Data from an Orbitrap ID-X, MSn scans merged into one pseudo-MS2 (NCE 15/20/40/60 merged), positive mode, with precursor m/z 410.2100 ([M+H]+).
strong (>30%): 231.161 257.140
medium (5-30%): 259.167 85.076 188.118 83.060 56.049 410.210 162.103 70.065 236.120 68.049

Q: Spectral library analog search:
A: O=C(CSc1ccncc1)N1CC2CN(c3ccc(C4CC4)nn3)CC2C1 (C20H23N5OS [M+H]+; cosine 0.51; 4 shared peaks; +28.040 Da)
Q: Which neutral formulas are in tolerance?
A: C21H24FN7O (+0.2 ppm), C22H32ClNO4 (+1.8 ppm), C20H37ClFNS2 (-3.1 ppm), C16H27N9O2S (+4.6 ppm); 45 CHNOPSFCl formulas within 5 ppm
Q: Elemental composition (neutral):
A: C21H24FN7O
Q: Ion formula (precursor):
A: C21H25FN7O+
Q: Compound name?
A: 4-[1-(3-ETHYLPHENYL)-1H-1,2,3,4-TETRAZOL-5-YL]-N-(3-FLUORO-4-METHYLPHENYL)PIPERAZINE-1-CARBOXAMIDE
Q: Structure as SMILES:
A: c1(-n2nnnc2N2CCN(C(=O)Nc3ccc(C)c(F)c3)CC2)cccc(CC)c1
